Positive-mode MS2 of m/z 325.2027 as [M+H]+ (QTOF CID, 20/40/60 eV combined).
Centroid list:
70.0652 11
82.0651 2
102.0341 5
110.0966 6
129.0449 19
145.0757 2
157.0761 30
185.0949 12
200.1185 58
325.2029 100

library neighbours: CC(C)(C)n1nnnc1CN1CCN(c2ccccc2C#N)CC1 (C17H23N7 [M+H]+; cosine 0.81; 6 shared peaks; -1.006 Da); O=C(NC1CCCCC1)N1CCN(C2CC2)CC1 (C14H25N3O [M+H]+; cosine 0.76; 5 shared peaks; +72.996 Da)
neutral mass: 324.1950
candidate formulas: C16H33FOS2 (-0.8 ppm), C19H24N4O (+1.3 ppm), C19H32S2 (+2.7 ppm), C12H21FN10 (+6.0 ppm); 24 CHNOPSFCl formulas within 10 ppm
formula: C19H24N4O
fragments: 200.1185 C12H14N3+, 157.0761 C10H9N2+, 129.0449 C8H5N2+, 110.0966 C7H12N+, 102.0341 C7H4N+, 70.0652 C4H8N+
rdbe: 10
smiles: O=C(N1CCN(c2ccc(C#N)cc2)CC1)C12CCCN(CC1)C2
